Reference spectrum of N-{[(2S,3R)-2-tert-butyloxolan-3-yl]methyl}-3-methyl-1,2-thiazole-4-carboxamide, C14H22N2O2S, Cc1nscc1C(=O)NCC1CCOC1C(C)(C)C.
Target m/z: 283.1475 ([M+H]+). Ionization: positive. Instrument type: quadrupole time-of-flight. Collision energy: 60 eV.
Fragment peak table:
mz,intensity,formula
79.0543,24,C6H7+
81.0700,29,C6H9+
84.9747,336,
98.0063,78,C4H4NS+
126.0010,999,C5H4NOS+
